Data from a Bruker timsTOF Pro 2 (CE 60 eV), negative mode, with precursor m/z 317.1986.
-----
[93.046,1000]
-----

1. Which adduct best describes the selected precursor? [M-H]-
2. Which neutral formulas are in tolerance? C17H26N4O2 (+0.9 ppm), C12H27ClN8 (+3.6 ppm), C16H31ClN2O2 (-4.8 ppm), C16H30O6 (+5.1 ppm), C13H22N10 (+9.4 ppm); 14 CHNOPSFCl formulas within 10 ppm
3. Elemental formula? C17H26N4O2
4. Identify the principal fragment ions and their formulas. 93.046 C5H5N2-
5. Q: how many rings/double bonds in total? 7
6. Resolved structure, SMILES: CNC(=O)c1cccnc1NC1CCCC(C(=O)NC(C)C)C1
7. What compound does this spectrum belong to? N-methyl-2-({3-[(propan-2-yl)carbamoyl]cyclohexyl}amino)pyridine-3-carboxamide
